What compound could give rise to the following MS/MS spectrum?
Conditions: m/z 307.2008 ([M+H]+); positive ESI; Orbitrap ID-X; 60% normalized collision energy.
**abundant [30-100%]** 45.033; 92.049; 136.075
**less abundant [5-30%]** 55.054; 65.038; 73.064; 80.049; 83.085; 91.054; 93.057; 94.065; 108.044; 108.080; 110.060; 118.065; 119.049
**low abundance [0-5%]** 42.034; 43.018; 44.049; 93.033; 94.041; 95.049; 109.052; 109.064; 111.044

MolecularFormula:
C17H26N2O3
Write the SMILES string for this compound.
c1ccc(OCCOCC)c(NC(=O)NC2CCCCC2)c1
